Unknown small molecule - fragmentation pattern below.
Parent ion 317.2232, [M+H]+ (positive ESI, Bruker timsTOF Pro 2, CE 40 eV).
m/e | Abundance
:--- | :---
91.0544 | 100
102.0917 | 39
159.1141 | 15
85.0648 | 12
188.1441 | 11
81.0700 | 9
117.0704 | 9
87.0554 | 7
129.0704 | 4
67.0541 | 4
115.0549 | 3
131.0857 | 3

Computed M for [M+H]+: 317.2232 - 1.0073 = 316.2159
12 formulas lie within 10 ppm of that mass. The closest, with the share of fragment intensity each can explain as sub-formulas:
C12H28N8S +0.5 ppm, 53%
C19H28N2O2 +2.7 ppm, 100%
C12H25FN8O +7.6 ppm, 84%
C12H25FN8O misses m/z 159.1141; C19H28N2O2 gets it as C7H15N2O2+.
Going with C19H28N2O2 here - most fragments fit it, +2.7 ppm off, RDBE 7.
Fragment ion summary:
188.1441 C13H18N+, loss of C6H11NO2
159.1141 C7H15N2O2+, loss of C12H14
102.0917 C5H12NO+, loss of C14H17NO
91.0544 C7H7+, loss of C12H22N2O2; benzyl/tropylium
85.0648 C5H9O+, loss of C14H20N2O
Taken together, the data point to O=C(CNC1CCCC1Cc1ccccc1)NC1CCOCC1 (C19H28N2O2).
